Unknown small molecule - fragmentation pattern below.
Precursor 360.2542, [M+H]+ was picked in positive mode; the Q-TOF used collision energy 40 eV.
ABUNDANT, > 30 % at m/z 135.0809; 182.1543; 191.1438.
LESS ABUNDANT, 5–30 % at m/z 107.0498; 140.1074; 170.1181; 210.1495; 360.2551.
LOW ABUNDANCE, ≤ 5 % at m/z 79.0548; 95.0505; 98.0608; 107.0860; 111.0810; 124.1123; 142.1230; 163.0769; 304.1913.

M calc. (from [M+H]+): 360.2542 - 1.0073 = 359.2469 Da
Only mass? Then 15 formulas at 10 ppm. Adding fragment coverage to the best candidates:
C15H33N7OS +0.5 ppm, 99%
C22H33NO3 +2.4 ppm, 99%
C16H34N5O2P +5.3 ppm, 100%
C15H30FN7O2 +6.7 ppm, 100%
C18H29N7O +9.9 ppm, 95%
Candidate C22H33NO3 preferred (+2.4 ppm, RDBE 7); candidates such as C16H34N5O2P achieve the same coverage only with more heteroatom kinds.
Here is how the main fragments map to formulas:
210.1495 C12H20NO2+, loss of C10H14O
191.1438 C13H19O+, loss of C9H15NO2
182.1543 C11H20NO+, loss of C11H14O2
135.0809 C9H11O+, loss of C13H23NO2
107.0498 C7H7O+, loss of C15H27NO2
The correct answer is 2-methyl-2-[4-(2-methylpropoxy)phenyl]-1-{7-oxa-2-azaspiro[4.5]decan-2-yl}propan-1-one, C22H33NO3, SMILES N1(C(=O)C(C)(C)c2ccc(OCC(C)C)cc2)CCC2(CCCOC2)C1.
